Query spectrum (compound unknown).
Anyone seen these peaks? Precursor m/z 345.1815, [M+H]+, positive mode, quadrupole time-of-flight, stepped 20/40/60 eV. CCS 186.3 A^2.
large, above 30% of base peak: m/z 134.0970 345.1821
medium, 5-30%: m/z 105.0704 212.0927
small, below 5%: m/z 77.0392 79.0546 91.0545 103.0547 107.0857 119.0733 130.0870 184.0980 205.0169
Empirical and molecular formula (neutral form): C19H24N2O4
Any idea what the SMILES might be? Cc1cccc(N2CC(C(=O)N3CCC(C(=O)O)CC3)CC2=O)c1C
